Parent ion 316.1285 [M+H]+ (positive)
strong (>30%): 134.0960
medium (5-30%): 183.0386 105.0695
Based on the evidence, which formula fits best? C17H18FN3S. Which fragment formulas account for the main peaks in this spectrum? 183.0386 C8H8FN2S+, 134.0960 C9H12N+, 105.0695 C8H9+. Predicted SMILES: Fc1ccc(N2CN(CCc3ccccc3)CNC2=S)cc1. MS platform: Orbitrap ID-X. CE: NCE 20%.
